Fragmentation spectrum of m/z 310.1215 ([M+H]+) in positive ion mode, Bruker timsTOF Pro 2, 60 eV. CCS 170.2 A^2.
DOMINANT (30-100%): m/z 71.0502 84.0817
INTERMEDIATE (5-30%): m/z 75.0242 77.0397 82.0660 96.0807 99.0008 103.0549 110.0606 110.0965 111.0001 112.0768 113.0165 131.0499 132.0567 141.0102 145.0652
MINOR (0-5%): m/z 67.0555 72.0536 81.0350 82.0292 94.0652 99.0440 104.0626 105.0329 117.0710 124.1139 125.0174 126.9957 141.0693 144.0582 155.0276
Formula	C16H20ClNO3
Precursor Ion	C16H21ClNO3+
Groups	amide, benzene ring, piperidine, aryl chloride
Smiles	C1(Oc2ccccc2Cl)CCN(C(=O)C2CCCO2)CC1
Name	4-(2-chlorophenoxy)-1-(oxolane-2-carbonyl)piperidine
